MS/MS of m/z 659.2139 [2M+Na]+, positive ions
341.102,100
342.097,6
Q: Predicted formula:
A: C18H14N4O2
Q: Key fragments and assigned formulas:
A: 341.102 C18H14N4NaO2+
Q: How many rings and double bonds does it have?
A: 14
Q: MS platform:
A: Bruker timsTOF Pro 2
Q: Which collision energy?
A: 20 eV
Q: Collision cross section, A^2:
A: 246.2
